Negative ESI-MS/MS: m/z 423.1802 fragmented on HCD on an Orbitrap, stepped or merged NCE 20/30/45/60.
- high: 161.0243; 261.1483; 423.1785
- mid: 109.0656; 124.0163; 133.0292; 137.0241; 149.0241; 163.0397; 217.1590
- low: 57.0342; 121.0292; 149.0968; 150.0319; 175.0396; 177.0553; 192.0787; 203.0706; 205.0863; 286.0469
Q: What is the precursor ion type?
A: [M-H]-
Q: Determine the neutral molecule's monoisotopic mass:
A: 424.1886
Q: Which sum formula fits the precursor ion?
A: C25H27O6-
Q: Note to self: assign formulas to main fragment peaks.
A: 261.1483 C16H21O3-, 217.1590 C15H21O-, 192.0787 C11H12O3-, 163.0397 C9H7O3-, 161.0243 C9H5O3-, 149.0241 C8H5O3-, 133.0292 C8H5O2-, 109.0656 C7H9O-
Q: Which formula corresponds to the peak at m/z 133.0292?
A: C8H5O2-
Q: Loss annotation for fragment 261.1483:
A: C9H6O3
Q: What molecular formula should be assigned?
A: C25H28O6
Q: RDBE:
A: 12
Q: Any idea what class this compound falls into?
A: Phenylpropanoids and polyketides > Isoflavonoids > Isoflavans
Q: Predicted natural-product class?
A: Shikimates and Phenylpropanoids / Isoflavonoids / Isoflavanones
Q: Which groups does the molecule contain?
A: ketone; phenol; benzene ring; prenyl
Q: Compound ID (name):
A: Orientanol E
Q: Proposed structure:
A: CC(C)=CCc1c(O)c(CC=C(C)C)c2c(c1O)C(=O)C(c1ccc(O)cc1O)CO2
Q: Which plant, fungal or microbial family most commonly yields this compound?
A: Fabaceae
